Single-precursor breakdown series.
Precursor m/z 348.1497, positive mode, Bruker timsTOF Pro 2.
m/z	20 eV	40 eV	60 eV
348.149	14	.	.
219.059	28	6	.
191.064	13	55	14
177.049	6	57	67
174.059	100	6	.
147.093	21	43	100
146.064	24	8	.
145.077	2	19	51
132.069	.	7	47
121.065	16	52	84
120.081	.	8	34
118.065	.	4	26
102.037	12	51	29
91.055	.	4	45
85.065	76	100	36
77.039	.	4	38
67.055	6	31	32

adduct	[M+H]+
fragments	174.059 C7H12NO2S+, 146.064 C6H12NOS+, 102.037 C4H8NS+, 91.055 C7H7+, 85.065 C5H9O+, 77.039 C6H5+, 67.055 C5H7+
formula	C16H21N5O2S
smiles	Cc1ccc(C)c(-n2nnnc2SCC(=O)NCC2CCCO2)c1
name	2-{[1-(2,5-dimethylphenyl)-1H-1,2,3,4-tetrazol-5-yl]sulfanyl}-N-[(oxolan-2-yl)methyl]acetamide
